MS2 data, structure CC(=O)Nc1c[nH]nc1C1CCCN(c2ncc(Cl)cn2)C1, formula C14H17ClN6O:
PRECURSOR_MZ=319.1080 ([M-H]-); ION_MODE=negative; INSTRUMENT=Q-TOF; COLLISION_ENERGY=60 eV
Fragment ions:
above 30% of base peak at m/z 92.025 [C4H2N3-], 108.020 [C4H2N3O-], 128.002 [C4H3ClN3-].
5-30% at m/z 82.040 [C3H4N3-], 95.049, 100.990, 122.036 [C5H4N3O-], 132.057 [C7H6N3-], 136.088 [C7H10N3-], 148.052 [C7H6N3O-].
below 5% at m/z 106.042 [C5H4N3-], 134.038.
CCS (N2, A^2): 178.9
